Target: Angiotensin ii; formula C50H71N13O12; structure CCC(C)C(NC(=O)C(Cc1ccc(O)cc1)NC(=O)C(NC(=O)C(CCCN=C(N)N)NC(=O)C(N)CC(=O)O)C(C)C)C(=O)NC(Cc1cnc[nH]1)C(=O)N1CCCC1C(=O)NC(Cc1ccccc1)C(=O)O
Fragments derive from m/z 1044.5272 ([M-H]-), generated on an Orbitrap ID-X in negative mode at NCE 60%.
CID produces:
Strong (> 30 %)	217.1336 [C13H17N2O-] 188.1187 169.0979 167.0821 155.0820 153.0663 147.0447 [C9H7O2-] 119.0497 [C8H7O-] 113.0716 96.0086 [C4H2NO2-] 93.0453
Medium (5–30 %)	91.0548 [C7H7-]
